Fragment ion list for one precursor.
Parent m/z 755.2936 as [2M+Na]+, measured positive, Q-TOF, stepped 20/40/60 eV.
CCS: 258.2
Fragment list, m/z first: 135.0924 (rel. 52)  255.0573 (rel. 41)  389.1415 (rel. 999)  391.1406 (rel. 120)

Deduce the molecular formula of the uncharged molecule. C20H22N4OS. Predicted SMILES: Cc1nc(Cc2ccccc2)sc1C(=O)NC1CCCc2nn(C)cc21.
